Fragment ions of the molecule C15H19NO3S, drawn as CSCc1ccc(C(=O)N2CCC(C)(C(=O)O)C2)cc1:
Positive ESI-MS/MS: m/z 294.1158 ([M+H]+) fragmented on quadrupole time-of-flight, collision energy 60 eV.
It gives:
**Big peaks (>30%)** 90.047 [C7H6+]; 118.042 [C8H6O+]; 89.039 [C7H5+]
**Small peaks (<5%)** 122.019 [C7H6S+]; 137.042 [C8H9S+]; 165.038 [C9H9OS+]; 121.011 [C7H5S+]
